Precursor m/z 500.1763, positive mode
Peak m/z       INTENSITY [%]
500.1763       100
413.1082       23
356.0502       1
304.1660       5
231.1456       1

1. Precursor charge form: [M+H]+
2. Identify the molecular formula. C24H26FN5O4S
3. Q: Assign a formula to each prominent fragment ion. 413.1082 C20H18FN4O3S+
4. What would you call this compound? N-(2-FLUOROPHENYL)-5-[(4-{[3-(MORPHOLIN-4-YL)PROPYL]CARBAMOYL}PHENOXY)METHYL]-1,3,4-THIADIAZOLE-2-CARBOXAMIDE
5. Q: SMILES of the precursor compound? O=C(NCCCN1CCOCC1)c1ccc(OCc2nnc(C(=O)Nc3ccccc3F)s2)cc1
6. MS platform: Orbitrap ID-X
7. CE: NCE 20%
